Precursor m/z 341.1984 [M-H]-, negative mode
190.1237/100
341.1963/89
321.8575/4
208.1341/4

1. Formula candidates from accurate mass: C19H26N4O2 (+0.3 ppm), C9H24F2N10O2 (+1.5 ppm), C19H34OS2 (+1.7 ppm), C12H23FN10O (+4.8 ppm), C16H32F2O3S (+4.8 ppm); 32 CHNOPSFCl formulas within 10 ppm
2. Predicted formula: C19H26N4O2
3. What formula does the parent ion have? C19H25N4O2-
4. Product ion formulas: 190.1237 C12H16NO-
5. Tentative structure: CC(C)n1cc(NC(=O)N2CCCCC2Cc2ccc(O)cc2)cn1
6. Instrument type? Bruker timsTOF Pro 2
7. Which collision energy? 20 eV
8. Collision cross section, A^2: 206.4
